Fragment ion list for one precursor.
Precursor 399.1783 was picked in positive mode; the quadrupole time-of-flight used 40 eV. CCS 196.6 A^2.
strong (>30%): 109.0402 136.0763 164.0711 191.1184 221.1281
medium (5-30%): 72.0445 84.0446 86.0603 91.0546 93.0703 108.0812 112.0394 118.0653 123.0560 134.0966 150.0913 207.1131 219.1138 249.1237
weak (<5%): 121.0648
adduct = [M+H]+
formula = C19H22N6O4
smiles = Cn1cc(-c2nc(C3COCCN3C(=O)c3noc4c3CCCCC4)no2)cn1
